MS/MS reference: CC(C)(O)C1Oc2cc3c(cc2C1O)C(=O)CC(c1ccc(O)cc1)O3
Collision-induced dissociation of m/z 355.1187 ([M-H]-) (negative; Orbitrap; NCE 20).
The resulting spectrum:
strong (>30%) | 355.1160 [C20H19O6-]
medium (5-30%) | 119.0501 [C8H7O-], 279.0647 [C17H11O4-], 337.1059 [C20H17O5-]
